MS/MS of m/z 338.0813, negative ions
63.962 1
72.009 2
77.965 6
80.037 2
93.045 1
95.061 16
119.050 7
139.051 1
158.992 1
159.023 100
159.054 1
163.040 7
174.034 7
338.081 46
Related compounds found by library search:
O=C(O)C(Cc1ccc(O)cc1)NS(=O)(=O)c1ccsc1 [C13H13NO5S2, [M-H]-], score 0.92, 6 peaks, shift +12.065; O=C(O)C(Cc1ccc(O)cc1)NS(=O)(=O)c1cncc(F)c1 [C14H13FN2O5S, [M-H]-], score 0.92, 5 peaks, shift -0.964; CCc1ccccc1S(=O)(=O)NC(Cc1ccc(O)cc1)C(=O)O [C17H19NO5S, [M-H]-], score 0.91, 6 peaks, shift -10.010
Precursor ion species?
[M-H]-
Possible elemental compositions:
C14H17N3O5S (-0.9 ppm), C9H17F4N3O4S (+2.9 ppm), C20H12F3NO (+4.4 ppm); 43 CHNOPSFCl formulas within 5 ppm
State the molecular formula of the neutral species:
C14H17N3O5S
Parent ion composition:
C14H16N3O5S-
Formula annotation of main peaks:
174.034 C5H8N3O2S-, 163.040 C9H7O3-, 159.023 C5H7N2O2S-, 119.050 C8H7O-, 95.061 C5H7N2-, 77.965 NO2S-
The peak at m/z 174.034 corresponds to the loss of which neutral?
C9H8O3
Degrees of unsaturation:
8
Resolved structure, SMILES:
Cc1c(S(=O)(=O)NC(Cc2ccc(O)cc2)C(=O)O)cnn1C
Which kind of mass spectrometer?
Orbitrap ID-X
Energy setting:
merged NCE 20/30/60
